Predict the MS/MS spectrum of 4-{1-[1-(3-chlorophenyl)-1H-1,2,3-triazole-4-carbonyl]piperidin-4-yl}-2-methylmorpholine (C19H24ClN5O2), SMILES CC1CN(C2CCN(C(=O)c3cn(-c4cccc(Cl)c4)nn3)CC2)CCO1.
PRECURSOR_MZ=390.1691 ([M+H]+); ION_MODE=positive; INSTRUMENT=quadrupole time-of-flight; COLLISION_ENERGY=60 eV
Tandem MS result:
strong (>30%): 111.000 150.012 178.007 180.022
medium (5-30%): 117.058 123.000 138.011 140.108
Ion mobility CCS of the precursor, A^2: 193.9
